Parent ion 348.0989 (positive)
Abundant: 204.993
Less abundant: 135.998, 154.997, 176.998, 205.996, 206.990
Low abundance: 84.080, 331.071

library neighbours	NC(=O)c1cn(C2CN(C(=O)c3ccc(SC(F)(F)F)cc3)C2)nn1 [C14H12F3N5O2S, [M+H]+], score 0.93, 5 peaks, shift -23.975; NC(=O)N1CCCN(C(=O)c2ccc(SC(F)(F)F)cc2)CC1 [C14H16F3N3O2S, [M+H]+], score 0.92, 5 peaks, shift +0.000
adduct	[M+H]+
neutral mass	347.0915
formula	C14H16F3N3O2S
fragments	204.993 C8H4F3OS+, 176.998 C7H4F3S+
groups	amide; urea; thioether; benzene ring; trifluoromethyl
smiles	NC(=O)N1CCCN(C(=O)c2ccccc2SC(F)(F)F)CC1
instrument	Bruker timsTOF Pro 2
collision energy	40 eV
ccs	163.8
